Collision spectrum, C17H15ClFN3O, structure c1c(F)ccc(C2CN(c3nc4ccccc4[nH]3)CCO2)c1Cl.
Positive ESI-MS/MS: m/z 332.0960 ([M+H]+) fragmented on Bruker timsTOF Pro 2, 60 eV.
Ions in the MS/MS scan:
strong (>30%): 92.050 118.054 119.061 133.065 [C9H9O+] 252.094 [C15H11FN3+]
medium (5-30%): 134.043 143.006 [C7H5ClF+] 160.088 224.075 225.083 251.086
Ion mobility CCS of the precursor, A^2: 175.1
